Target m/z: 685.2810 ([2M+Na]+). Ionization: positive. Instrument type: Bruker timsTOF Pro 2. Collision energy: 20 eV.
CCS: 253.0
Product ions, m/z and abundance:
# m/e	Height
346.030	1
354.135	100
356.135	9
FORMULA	C15H25NO5S
FRAGMENTS	354.135 C15H25NNaO5S+
RDBE	4
